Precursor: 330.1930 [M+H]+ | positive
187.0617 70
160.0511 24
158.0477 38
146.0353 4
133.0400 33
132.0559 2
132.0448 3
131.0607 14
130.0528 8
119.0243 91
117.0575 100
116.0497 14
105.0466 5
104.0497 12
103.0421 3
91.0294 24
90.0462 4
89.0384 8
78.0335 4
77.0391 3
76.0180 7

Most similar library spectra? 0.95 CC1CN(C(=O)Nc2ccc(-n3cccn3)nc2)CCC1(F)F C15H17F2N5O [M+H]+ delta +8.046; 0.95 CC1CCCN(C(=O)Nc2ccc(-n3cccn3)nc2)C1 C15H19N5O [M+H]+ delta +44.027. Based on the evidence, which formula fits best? C17H23N5O2. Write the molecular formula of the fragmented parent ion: C17H24N5O2+. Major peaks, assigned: 187.0617 C9H7N4O+; 160.0511 C8H6N3O+; 146.0353 C7H4N3O+; 133.0400 C7H5N2O+; 119.0243 C6H3N2O+; 105.0466 C6H5N2+; 91.0294 C5H3N2+; 76.0180 C5H2N+. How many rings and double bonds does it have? 9. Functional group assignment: urea, pyridine, morpholine, pyrazole. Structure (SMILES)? CC1(C)CN(C(=O)Nc2ccc(-n3cccn3)nc2)CC(C)(C)O1. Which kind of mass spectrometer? Bruker timsTOF Pro 2. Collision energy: 60 eV. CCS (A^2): 186.4.
